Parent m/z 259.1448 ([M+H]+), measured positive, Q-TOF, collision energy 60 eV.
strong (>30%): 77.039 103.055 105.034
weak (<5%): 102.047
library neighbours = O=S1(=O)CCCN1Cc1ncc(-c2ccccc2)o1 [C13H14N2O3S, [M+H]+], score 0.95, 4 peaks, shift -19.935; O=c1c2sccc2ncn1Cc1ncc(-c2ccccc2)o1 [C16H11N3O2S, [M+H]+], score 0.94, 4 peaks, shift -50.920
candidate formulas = C7H20ClFN6O (+1.6 ppm), C15H18N2O2 (+2.7 ppm), C14H23ClO2 (-4.4 ppm), C12H22ClF3 (+5.1 ppm), C10H18F4N2O (+7.7 ppm); 13 CHNOPSFCl formulas within 10 ppm
formula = C15H18N2O2
fragments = 77.039 C6H5+
diagnostic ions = 77.039 = phenyl
rdbe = 8
groups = alcohol, tertiary amine, benzene ring
smiles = OCCN(Cc1ncc(-c2ccccc2)o1)C1CC1
name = 2-{cyclopropyl[(5-phenyl-1,3-oxazol-2-yl)methyl]amino}ethan-1-ol
